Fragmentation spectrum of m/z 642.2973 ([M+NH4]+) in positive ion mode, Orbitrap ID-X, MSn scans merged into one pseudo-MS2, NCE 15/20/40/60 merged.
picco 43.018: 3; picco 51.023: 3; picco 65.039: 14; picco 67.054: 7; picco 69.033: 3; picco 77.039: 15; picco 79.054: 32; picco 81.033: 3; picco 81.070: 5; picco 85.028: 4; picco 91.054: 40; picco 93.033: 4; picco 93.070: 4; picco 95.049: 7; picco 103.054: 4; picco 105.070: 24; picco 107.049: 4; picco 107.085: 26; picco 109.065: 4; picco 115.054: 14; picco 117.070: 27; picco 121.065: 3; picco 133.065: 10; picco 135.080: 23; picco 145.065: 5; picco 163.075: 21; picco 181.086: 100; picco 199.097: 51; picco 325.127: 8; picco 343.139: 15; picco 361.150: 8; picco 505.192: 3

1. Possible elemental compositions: C27H44O16 (+0.9 ppm), C22H49N4O10PS2 (+1.1 ppm), C26H39ClFN10O3P (+2.9 ppm); 349 CHNOPSFCl formulas within 5 ppm
2. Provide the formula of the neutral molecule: C27H44O16
3. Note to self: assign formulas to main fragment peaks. 199.097 C10H15O4+, 181.086 C10H13O3+, 91.054 C7H7+
4. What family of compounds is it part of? Prenol lipids / Terpene glycosides
5. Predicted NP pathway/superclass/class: Terpenoids / Monoterpenoids
6. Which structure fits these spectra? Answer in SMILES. C(C)(C)CC(=O)OC1OC=C(COC2OC(COC3OC(CO)C(O)C(O)C3O)C(O)C(O)C2O)C2CC(O)C(CO)C12
7. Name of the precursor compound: Kanokoside D
